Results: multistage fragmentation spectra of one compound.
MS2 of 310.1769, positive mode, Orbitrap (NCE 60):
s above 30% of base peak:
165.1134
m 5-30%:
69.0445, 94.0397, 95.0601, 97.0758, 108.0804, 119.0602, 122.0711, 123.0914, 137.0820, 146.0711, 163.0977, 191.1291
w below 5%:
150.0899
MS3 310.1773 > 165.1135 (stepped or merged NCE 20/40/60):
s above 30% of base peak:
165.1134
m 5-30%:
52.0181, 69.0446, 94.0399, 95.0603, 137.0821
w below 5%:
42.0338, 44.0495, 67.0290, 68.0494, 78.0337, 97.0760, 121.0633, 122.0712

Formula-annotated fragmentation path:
C16H20N7+ -(C8H7N3)-> C8H13N4+
How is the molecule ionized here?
[M+H]+
Which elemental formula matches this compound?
C16H19N7
SMILES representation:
c1(C#N)ncccc1N1CCN(c2nccc(NCC)n2)CC1
